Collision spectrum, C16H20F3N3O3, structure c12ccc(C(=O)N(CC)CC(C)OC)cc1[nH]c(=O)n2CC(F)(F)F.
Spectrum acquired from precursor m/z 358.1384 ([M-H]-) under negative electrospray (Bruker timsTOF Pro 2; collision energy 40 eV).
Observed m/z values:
* 338.1314 / 0.14
* 318.1261 / 0.03
* 290.1311 / 1.00
* 270.1249 / 0.03
* 260.1407 / 0.14
* 258.1043 / 0.03
* 167.0609 / 0.02
* 127.0297 / 0.11
Ion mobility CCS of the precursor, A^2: 182.8
